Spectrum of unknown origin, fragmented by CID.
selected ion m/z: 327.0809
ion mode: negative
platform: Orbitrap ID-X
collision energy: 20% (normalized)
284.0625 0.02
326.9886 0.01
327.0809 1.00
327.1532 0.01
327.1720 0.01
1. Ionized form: [M-H]-
2. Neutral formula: C17H16N2O3S
3. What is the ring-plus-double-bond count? 11
4. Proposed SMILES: c1ccc(S(=O)(=O)Nc2ccc(-c3cnc(C)o3)cc2)c(C)c1
